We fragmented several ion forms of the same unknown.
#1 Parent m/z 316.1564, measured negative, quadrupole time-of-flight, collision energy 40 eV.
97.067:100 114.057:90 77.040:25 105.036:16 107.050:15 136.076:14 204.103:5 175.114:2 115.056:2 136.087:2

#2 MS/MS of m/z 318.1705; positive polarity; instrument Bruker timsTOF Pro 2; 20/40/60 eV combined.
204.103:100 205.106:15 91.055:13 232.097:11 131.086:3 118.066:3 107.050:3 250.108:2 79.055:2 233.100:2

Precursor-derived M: 317.1637 from 316.1564 as [M-H]-; 317.1632 from 318.1705 as [M+H]+.
1. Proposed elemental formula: C18H23NO4
2. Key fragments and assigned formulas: from the [M+H]+ precursor, 232.097 C13H14NO3+, 204.103 C12H14NO2+, 131.086 C10H11+, 91.055 C7H7+
3. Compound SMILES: O=C(O)C1CCN(C(=O)C(OC2CCCC2)c2ccccc2)C1
4. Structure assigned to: 1-[2-(cyclopentyloxy)-2-phenylacetyl]pyrrolidine-3-carboxylic acid
